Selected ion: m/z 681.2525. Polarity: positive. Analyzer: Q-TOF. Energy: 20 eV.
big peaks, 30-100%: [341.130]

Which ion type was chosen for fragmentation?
[2M+H]+
Predicted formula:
C19H17FN2O3
Main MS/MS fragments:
341.130 C19H18FN2O3+
Sum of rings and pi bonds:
12
